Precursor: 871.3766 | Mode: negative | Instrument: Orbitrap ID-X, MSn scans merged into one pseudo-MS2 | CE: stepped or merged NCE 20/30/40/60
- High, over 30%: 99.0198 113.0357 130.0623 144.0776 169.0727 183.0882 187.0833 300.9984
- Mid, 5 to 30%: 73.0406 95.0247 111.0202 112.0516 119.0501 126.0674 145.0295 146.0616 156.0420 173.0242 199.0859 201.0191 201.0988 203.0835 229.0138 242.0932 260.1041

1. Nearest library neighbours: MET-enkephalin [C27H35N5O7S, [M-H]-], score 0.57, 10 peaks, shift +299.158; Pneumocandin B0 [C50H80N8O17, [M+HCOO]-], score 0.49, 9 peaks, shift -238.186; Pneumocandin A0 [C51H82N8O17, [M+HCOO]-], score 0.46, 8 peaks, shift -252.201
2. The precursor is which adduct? [M-H]-
3. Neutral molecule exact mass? 872.3817
4. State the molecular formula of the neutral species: C42H52N10O11
5. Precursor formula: C42H51N10O11-
6. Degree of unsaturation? 22
7. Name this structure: Leucokinin VIII
8. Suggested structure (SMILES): CC(NC(=O)CN)C(=O)NC(CO)C(=O)NC(Cc1ccccc1)C(=O)NC(Cc1ccc(O)cc1)C(=O)NC(CO)C(=O)NC(Cc1c[nH]c2ccccc12)C(=O)NCC(N)=O
